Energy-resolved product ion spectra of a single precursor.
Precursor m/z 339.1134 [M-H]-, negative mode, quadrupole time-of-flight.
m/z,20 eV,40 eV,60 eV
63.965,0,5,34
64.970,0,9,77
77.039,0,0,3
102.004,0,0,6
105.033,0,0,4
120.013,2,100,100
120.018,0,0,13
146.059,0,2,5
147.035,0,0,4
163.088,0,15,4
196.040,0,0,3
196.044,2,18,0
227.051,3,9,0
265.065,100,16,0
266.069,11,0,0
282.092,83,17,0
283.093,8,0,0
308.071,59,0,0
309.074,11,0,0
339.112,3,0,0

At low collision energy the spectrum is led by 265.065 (C12H13N2O3S-); at high energy, 120.013 (C3H6NO2S-) takes over.
Annotate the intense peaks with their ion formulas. 308.071 C13H14N3O4S-, 282.092 C12H16N3O3S-, 265.065 C12H13N2O3S-, 196.044 C9H10NO2S-, 163.088 C9H11N2O-, 120.013 C3H6NO2S-, 64.970 HO2S-
What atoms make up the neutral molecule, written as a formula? C14H20N4O4S
Putative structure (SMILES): C=CCNS(=O)(=O)c1cccc(C(=O)NCCNC(=O)NC)c1
